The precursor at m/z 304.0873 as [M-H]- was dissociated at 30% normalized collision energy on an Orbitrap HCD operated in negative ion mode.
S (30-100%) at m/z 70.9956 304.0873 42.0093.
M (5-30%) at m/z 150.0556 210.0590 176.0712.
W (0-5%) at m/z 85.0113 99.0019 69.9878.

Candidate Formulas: C13H15N5O2S (-0.2 ppm), C9H18ClF2N3O4 (-2.7 ppm), C7H21Cl2N7S (-3.4 ppm), C12H19NO6S (+4.2 ppm); 26 CHNOPSFCl formulas within 5 ppm
Formula: C13H15N5O2S
Smiles: COc1ccc(C(=O)N2CCSCC2c2nn[nH]n2)cc1
